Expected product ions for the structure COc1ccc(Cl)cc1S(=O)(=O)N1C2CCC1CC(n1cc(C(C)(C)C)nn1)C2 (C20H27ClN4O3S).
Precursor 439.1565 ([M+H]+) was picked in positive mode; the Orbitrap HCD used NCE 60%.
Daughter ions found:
strong (>30%): 93.0695 [C7H9+] 95.0487 108.0805 [C7H10N+] 113.0149 [C6H6Cl+] 151.0748 222.9827
medium (5-30%): 80.0491 [C5H6N+] 91.0537 [C7H7+] 126.1025 [C6H12N3+] 129.0098 [C6H6ClO+] 139.0051 157.0051
